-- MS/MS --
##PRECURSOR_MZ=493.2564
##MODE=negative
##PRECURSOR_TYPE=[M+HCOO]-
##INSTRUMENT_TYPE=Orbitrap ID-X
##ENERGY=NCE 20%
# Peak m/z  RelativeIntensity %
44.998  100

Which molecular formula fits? C25H32N6O2. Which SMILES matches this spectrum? CCOc1ccc(-n2nnnc2CN2CCN(C(=O)c3ccc(C(C)(C)C)cc3)CC2)cc1.
